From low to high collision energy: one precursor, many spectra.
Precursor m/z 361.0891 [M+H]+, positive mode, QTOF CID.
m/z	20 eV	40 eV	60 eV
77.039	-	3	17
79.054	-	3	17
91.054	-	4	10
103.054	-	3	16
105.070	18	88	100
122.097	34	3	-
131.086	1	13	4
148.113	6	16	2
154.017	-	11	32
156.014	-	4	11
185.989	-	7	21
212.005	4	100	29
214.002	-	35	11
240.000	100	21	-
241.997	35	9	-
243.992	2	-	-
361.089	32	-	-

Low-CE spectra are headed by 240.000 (C9H7ClN3OS+); high-CE spectra are headed by 105.070 (C8H9+).
FRAGMENTS: 240.000 C9H7ClN3OS+, 212.005 C8H7ClN3S+, 185.989 C6H5ClN3S+, 154.017 C6H5ClN3+, 148.113 C10H14N+, 122.097 C8H12N+, 105.070 C8H9+, 103.054 C8H7+
FORMULA: C17H17ClN4OS
SMILES: c1(Cl)cnc2[nH]c(SC(C)C(=O)NCCc3ccccc3)nc2c1
